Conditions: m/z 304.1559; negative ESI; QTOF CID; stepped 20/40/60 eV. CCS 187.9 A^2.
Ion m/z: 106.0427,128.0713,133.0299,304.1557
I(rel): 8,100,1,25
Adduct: [M-H]-
Candidate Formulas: C17H23NO4 (+1.5 ppm), C15H28FNS2 (-5.1 ppm), C17H24ClN3 (-8.8 ppm), C14H27NO4S (-9.5 ppm); 18 CHNOPSFCl formulas within 10 ppm
Formula: C17H23NO4
Rdbe: 7
Smiles: CC(C)Oc1cccc(CC(=O)N2CCC(C(=O)O)CC2)c1
